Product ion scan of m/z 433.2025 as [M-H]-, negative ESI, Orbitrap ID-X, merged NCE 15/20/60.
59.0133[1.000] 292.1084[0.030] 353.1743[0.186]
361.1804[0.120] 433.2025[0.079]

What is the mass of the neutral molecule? 434.2105
Which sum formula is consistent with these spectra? C24H31FO6
Compute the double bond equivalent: 9
What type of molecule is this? Pregnane steroids
Identify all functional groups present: ester, ketone, alcohol, steroid-type tetracycle
Molecular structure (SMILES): CC(=O)OCC(=O)C1(O)C(C)CC2C3CCC4=CC(=O)C=CC4(C)C3(F)C(O)CC21C
Exam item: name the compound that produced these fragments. Dexamethasone acetate
